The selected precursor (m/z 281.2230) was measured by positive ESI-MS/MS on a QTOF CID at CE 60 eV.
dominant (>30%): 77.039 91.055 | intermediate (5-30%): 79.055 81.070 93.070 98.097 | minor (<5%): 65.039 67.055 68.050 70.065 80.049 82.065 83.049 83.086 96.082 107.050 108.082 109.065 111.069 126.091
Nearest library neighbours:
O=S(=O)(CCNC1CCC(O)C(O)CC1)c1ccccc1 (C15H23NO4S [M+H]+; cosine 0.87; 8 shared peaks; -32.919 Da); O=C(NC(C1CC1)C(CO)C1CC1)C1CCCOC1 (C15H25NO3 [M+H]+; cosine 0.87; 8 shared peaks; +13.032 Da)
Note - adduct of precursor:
[M+H]+
Which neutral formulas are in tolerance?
C9H28N8S (-0.1 ppm), C13H29FN2O3 (-1.8 ppm), C16H28N2O2 (+2.3 ppm), C11H29ClN6 (+5.4 ppm); 5 CHNOPSFCl formulas within 10 ppm
What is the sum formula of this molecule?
C16H28N2O2
Give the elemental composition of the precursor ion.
C16H29N2O2+
Which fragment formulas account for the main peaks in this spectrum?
98.097 C6H12N+, 93.070 C7H9+, 91.055 C7H7+, 81.070 C6H9+, 79.055 C6H7+, 77.039 C6H5+, 65.039 C5H5+
Write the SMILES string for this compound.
CCOC1CC2(CCN(C(=O)N3CCCCC3C)C2)C1
